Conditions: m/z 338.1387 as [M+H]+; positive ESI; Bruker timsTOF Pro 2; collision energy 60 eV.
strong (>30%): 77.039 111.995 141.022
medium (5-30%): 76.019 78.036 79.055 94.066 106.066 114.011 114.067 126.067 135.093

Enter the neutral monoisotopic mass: 337.1306
Formula, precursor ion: C15H21ClN5O2+
Annotate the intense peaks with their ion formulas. 141.022 C6H6ClN2+, 111.995 C5H3ClN+, 77.039 C6H5+
Formula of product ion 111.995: C5H3ClN+
m/z 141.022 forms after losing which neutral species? C9H15N3O2
What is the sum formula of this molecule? C15H20ClN5O2
Total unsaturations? 8
Groups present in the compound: alcohol, pyridine, aryl chloride
Predicted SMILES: Cn1nc(C2CC(O)C(CNc3ccc(Cl)cn3)C2)n(C)c1=O
